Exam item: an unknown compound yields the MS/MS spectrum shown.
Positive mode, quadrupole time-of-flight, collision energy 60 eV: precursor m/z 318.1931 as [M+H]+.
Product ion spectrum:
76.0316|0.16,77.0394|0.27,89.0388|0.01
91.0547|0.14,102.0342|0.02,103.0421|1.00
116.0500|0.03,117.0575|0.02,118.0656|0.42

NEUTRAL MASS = 317.1852
PRECURSOR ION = C16H24N5O2+
FRAGMENTS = 91.0547 C7H7+, 77.0394 C6H5+
DIAGNOSTIC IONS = 91.0547 = benzyl/tropylium, 77.0394 = phenyl
FORMULA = C16H23N5O2
RDBE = 8
GROUPS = amide, methoxy, tertiary amine, benzene ring, pyrrolidine
SMILES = CNC(=O)C1(COC)CCCN1Cc1ccc2c(c1)nnn2C
NAME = 2-(methoxymethyl)-N-methyl-1-[(1-methyl-1H-1,2,3-benzotriazol-5-yl)methyl]pyrrolidine-2-carboxamide
